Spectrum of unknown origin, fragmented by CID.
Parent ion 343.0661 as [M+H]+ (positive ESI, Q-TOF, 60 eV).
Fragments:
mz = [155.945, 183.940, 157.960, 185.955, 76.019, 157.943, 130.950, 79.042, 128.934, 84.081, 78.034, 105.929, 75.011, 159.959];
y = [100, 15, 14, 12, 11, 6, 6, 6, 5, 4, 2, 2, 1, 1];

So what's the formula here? C14H19BrN2O3. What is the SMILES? COCC1CN(C(=O)c2cncc(Br)c2)CC(C)(C)O1.
